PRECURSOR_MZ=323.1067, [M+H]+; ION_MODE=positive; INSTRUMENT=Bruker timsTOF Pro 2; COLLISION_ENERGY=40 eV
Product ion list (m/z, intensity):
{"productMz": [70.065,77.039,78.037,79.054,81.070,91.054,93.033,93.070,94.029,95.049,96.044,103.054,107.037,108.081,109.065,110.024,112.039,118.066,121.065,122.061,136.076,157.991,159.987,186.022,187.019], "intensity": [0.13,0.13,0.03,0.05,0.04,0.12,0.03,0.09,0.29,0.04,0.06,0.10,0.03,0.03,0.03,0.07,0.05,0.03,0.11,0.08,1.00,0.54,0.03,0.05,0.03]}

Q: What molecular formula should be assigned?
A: C15H18N2O4S
Q: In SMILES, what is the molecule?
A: c1(C2CCCN2S(=O)(=O)c2ccc(OCC)nc2)ccco1
